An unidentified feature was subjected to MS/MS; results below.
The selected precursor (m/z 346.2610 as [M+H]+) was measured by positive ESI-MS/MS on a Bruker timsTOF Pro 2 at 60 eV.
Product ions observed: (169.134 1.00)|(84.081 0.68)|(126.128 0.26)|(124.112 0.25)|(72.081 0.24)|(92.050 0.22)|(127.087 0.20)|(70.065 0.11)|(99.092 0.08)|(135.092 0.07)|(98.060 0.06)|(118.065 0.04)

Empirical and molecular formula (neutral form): C19H31N5O
Best-matching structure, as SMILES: CC(CNC(=O)N1CCN(Cc2ccccn2)CC1)CN1CCCC1
